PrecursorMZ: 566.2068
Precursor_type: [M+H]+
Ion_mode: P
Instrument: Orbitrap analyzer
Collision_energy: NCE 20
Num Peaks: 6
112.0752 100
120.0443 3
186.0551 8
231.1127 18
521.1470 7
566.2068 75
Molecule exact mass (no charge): 565.1993. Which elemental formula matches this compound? C31H28ClN7O2. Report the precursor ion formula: C31H29ClN7O2+. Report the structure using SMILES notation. c1ccc2c(-c3nc(Nc4cccc(NC(=O)c5ccc(NC(=O)C=CCN(C)C)cc5)c4)ncc3Cl)c[nH]c2c1. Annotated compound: THZ1.
